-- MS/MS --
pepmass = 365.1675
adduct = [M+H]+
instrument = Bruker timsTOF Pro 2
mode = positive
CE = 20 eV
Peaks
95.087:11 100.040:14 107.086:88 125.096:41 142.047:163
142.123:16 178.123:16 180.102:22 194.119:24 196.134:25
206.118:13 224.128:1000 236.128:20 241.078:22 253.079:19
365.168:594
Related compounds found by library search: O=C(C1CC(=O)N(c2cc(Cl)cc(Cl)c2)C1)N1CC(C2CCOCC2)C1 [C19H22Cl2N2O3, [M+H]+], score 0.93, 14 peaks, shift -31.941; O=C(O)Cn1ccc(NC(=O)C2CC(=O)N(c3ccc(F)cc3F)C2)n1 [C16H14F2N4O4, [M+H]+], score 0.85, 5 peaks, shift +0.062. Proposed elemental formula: C19H22F2N2O3. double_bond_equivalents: 9. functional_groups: amide; lactam; benzene ring; aryl fluoride. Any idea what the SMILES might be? O=C(C1CC(=O)N(c2cc(F)cc(F)c2)C1)N1CC(C2CCOCC2)C1.
